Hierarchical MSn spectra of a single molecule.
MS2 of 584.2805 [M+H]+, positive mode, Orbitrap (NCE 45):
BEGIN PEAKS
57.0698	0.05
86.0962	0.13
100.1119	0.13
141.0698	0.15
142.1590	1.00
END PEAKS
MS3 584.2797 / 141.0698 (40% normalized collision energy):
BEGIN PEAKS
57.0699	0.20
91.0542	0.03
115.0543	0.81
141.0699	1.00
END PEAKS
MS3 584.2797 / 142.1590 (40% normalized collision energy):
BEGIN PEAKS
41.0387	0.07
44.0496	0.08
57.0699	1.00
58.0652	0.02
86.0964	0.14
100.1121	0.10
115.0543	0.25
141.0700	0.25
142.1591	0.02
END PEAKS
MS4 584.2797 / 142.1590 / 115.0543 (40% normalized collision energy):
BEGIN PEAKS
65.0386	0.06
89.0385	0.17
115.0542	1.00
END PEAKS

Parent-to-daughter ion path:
C33H44Cl2N3O2+, minus C22H35Cl2N3O2 gives C11H9+
C33H44Cl2N3O2+, minus C24H24Cl2N2O2 gives C9H20N+, minus H13N gives C9H7+
Which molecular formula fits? C33H43Cl2N3O2. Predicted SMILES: c1ccc2cc(COC(CN3CCN(C(=O)CN(CC(C)C)CC(C)C)CC3)c3ccc(Cl)cc3Cl)ccc2c1.
